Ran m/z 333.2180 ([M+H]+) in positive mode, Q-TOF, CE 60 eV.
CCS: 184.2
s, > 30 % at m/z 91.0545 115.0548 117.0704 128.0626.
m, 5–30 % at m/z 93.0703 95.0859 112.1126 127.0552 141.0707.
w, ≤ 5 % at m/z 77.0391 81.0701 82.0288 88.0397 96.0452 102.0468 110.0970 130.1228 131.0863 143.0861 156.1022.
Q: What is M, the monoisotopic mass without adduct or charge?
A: 332.2100
Q: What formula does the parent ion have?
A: C19H29N2O3+
Q: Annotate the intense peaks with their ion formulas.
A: 128.0626 C10H8+, 117.0704 C9H9+, 115.0548 C9H7+, 95.0859 C7H11+, 91.0545 C7H7+
Q: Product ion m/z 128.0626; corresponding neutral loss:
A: C9H21N2O3
Q: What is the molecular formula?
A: C19H28N2O3
Q: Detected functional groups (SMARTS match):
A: alcohol; urea; benzene ring; piperidine
Q: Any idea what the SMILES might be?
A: CC1CC(CO)CN(C(=O)NC2CCOC(c3ccccc3)C2)C1
